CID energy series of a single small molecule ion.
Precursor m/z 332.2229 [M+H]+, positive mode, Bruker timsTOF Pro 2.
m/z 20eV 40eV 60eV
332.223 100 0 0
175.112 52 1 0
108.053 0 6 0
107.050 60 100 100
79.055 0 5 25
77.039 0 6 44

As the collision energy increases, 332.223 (C20H30NO3+) gives way to 107.050 (C7H7O+) as the dominant ion.
{"formula": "C20H29NO3", "smiles": "C1CCCC1Oc1ccccc1CN1CCOC2(CCOCC2)C1"}
